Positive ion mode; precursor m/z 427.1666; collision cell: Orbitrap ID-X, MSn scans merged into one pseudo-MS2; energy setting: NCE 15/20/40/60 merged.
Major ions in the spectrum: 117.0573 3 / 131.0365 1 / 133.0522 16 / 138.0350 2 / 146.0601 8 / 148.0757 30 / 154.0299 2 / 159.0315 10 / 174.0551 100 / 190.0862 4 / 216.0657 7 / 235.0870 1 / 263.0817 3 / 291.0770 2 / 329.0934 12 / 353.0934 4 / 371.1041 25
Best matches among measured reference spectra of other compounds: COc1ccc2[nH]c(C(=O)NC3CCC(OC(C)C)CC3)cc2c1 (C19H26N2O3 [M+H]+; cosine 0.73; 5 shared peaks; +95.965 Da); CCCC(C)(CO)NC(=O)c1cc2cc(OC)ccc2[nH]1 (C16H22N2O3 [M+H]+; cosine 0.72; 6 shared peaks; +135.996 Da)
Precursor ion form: [M+H]+
Composition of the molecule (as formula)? C23H23FN2O5
Composition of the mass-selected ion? C23H24FN2O5+
Assign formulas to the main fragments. 371.1041 C19H16FN2O5+; 329.0934 C17H14FN2O4+; 174.0551 C10H8NO2+; 148.0757 C9H10NO+; 146.0601 C9H8NO+
Proposed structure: COc1ccc2c(c1)c(C(=O)Nc1cc(C(=O)OC(C)(C)C)ccc1F)cn2C(C)=O
Proposed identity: CBP/p300-IN-1
